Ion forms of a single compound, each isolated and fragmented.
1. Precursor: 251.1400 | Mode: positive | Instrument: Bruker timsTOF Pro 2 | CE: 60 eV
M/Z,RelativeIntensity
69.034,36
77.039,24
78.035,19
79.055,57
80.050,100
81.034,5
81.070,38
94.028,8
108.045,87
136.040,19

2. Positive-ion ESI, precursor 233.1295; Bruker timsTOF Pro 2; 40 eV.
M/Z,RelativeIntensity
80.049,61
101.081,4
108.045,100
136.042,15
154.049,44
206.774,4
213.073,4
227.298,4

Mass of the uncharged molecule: 250.1327 from 251.1400 as [M+H]+, 250.1328 from 233.1295 as [M+H-H2O]+.
Anyone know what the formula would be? C13H18N2O3. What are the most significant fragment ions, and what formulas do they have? from the [M+H]+ precursor, 108.045 C6H6NO+; 81.070 C6H9+; 80.050 C5H6N+; 79.055 C6H7+; 69.034 C4H5O+. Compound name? 5-cyclopropyl-N-[(1S,2S)-2-hydroxycyclohexyl]-1,3-oxazole-4-carboxamide. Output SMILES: O=C(NC1CCCCC1O)c1ncoc1C1CC1.
